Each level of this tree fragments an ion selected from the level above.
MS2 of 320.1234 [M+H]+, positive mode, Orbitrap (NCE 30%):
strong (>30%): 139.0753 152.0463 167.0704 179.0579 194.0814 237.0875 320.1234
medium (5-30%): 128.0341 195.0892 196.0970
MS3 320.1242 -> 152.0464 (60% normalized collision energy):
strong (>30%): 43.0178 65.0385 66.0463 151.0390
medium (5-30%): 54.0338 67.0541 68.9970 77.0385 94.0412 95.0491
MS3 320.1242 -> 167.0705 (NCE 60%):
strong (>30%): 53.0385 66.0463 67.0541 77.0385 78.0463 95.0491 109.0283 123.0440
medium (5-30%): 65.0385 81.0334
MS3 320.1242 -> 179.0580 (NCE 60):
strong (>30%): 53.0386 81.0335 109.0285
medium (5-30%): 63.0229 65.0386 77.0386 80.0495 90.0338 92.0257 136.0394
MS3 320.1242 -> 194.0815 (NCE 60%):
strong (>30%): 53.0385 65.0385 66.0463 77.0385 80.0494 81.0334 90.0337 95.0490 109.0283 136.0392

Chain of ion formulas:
C15H18N3O5+ -(C9H12O3)-> C6H6N3O2+
C15H18N3O5+ -(C6H7N3O2)-> C9H11O3+
C15H18N3O5+ -(C6H9N2O2)-> C9H9NO3+
C15H18N3O5+ -(C5H6N2O2)-> C10H12NO3+
Q: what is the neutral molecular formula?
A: C15H17N3O5
Q: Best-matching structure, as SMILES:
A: COc1cc(OC)c(OC)cc1C=NNC(=O)c1cc(C)on1
